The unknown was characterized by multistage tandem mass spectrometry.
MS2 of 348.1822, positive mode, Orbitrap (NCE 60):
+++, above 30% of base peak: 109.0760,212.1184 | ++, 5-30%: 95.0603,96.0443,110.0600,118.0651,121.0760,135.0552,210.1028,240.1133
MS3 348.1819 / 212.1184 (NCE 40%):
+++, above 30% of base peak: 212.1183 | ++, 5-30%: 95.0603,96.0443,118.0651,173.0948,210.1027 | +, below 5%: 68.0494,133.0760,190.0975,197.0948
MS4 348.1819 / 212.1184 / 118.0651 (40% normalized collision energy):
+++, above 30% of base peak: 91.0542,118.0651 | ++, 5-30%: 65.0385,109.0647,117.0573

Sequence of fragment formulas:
C20H22N5O+, minus C7H8N2O gives C13H14N3+
Q: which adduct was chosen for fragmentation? [M+H]+. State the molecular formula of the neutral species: C20H21N5O. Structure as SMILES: Cc1cccc(-c2nnc3n2CC(C(=O)Nc2cc(C)ccn2)CC3)c1.
